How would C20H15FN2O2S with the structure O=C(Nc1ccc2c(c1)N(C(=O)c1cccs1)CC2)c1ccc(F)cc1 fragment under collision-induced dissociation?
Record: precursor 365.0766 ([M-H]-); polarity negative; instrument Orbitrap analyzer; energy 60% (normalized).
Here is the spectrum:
<41.998, 30> "CNO-"
<56.980, 33>
<82.996, 82> "C4H3S-"
<95.030, 100> "C6H4F-"
<157.040, 20> "C9H5N2O-"
<185.035, 18> "C10H5N2O2-"
<241.043, 27> "C13H9N2OS-"
<253.077, 39>
